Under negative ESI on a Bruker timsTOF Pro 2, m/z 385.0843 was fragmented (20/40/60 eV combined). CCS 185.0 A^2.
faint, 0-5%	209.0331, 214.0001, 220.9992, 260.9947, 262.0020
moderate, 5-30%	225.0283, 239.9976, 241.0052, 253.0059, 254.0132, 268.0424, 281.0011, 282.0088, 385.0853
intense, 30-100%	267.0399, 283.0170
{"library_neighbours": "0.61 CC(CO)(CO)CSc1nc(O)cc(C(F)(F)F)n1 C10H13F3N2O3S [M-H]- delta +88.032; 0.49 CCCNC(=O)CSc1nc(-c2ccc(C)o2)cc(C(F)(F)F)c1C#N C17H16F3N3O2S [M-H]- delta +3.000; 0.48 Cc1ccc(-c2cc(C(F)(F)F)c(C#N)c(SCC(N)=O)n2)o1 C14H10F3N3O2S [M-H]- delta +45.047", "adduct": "[M-H]-", "neutral_mass": "386.0912", "formula": "C17H17F3N2O3S", "smiles": "Cc1ccc(-c2cc(C(F)(F)F)c(C#N)c(SCC(C)(CO)CO)n2)o1"}
